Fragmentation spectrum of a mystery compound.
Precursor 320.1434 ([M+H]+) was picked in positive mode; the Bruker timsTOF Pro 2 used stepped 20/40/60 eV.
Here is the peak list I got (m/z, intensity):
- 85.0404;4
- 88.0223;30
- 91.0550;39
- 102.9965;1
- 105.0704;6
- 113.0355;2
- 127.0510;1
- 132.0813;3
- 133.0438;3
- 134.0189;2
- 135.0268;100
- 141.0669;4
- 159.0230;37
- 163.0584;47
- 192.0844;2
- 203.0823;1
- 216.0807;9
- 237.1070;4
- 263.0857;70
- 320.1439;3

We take [M+H]+, so the intact neutral weighs 320.1434 - 1.0073 = 319.1361 Da.
Entry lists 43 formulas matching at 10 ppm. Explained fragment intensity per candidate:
C9H21N9S2 0.0 ppm, 68%
C13H22FN3O3S -1.5 ppm, 81%
C16H21N3O2S +2.1 ppm, 100%
C11H22ClN7S +4.8 ppm, 85%
C11H19F2N7S -9.2 ppm, 75%
Alternative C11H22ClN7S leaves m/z 85.0404 unexplained; C16H21N3O2S annotates it as C3H5N2O+.
The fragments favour C16H21N3O2S (+2.1 ppm; RDBE 8).
Assigned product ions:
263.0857 C13H15N2O2S+, loss of C3H7N
163.0584 C10H11S+, loss of C6H11N3O2
135.0268 C8H7S+, loss of C8H15N3O2
105.0704 C8H9+, loss of C8H13N3O2S
91.0550 C7H7+, loss of C9H15N3O2S; benzyl/tropylium
88.0223 C3H6NS+, loss of C13H16N2O2
85.0404 C3H5N2O+, loss of C13H17NOS
Spectrum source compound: C(=C)CNC(=O)NC(=O)CN1CCSCC1c1ccccc1, C16H21N3O2S.
